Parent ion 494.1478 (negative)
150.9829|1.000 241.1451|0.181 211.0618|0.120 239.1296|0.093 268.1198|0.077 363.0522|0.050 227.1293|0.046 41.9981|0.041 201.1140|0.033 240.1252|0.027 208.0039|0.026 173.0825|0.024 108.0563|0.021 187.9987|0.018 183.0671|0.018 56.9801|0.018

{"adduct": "[M+HCOO]-", "formula": "C21H22F3N5OS", "diagnostic_ions": "41.9981 = cyanate", "smiles": "O=C(c1ccc(C(F)(F)F)s1)N1CCC2(C1)Nc1cccnc1N=C2NC1CCCC1", "instrument": "Orbitrap ID-X", "collision_energy": "NCE 60"}
